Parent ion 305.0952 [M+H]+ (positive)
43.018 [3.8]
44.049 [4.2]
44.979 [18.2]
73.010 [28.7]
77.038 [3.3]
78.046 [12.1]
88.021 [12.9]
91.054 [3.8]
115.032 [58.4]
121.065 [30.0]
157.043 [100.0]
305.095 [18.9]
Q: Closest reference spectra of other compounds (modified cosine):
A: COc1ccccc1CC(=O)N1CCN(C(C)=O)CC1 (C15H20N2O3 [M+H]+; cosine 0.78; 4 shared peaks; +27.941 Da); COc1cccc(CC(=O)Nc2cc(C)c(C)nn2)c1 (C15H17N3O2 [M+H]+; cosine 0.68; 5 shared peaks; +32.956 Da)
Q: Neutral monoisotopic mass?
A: 304.0882
Q: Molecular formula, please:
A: C15H16N2O3S
Q: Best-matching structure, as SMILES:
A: COc1ccc(CC(=O)Nc2nc(C)c(C(C)=O)s2)cc1
Q: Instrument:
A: Orbitrap ID-X, MSn scans merged into one pseudo-MS2
Q: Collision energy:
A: NCE 20/30/40/60 merged
